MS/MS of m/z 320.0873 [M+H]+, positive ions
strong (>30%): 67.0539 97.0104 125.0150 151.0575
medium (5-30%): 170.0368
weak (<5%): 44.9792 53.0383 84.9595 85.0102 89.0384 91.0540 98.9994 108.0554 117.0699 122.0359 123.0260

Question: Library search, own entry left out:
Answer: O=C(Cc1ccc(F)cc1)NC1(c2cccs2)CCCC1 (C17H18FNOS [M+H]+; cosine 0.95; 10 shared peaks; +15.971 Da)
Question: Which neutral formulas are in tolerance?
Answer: C17H18ClNOS (+0.8 ppm), C16H18NO2PS (+1.4 ppm), C8H22N3O4PS2 (+3.4 ppm); 32 CHNOPSFCl formulas within 5 ppm
Question: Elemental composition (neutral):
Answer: C17H18ClNOS
Question: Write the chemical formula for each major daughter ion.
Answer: 170.0368 C8H9ClNO+, 151.0575 C9H11S+, 125.0150 C7H6Cl+, 97.0104 C5H5S+, 67.0539 C5H7+
Question: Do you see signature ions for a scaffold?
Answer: 125.0150 = chlorobenzyl
Question: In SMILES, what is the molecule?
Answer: O=C(Cc1ccccc1Cl)NC1(c2cccs2)CCCC1
Question: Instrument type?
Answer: Orbitrap ID-X
Question: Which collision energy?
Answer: NCE 60%
